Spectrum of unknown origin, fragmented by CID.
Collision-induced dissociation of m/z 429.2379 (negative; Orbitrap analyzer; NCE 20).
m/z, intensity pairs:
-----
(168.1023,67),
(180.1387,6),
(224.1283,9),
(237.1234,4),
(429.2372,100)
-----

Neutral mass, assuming [M-H]-: 429.2379 + 1.0073 = 430.2452 Da.
Taking C24H34N2O5 from the 44 candidates at 5 ppm (-3.7 ppm error, RDBE 9).
My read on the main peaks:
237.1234 C12H17N2O3-, loss of C12H16O2
224.1283 C12H18NO3-, loss of C12H15NO2
180.1387 C11H18NO-, loss of C13H15NO4
168.1023 C9H14NO2-, loss of C15H19NO3
Give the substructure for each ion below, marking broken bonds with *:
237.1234 *NC(C)C(=O)N1C(C(=O)O)CC2CCCCC21
224.1283 *C(C)C(=O)N1C(C(=O)O)CC2CCCCC21
180.1387 *C(C)C(=O)N1C(*)CC2CCCCC21
168.1023 *N1C(C(=O)O)CC2CCCCC21
Chemical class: Amino acids, peptides, and analogues
The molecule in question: trandolapril (C24H34N2O5), SMILES C(=O)(O)C1CC2CCCCC2N1C(=O)C(C)NC(CCc1ccccc1)C(=O)OCC.
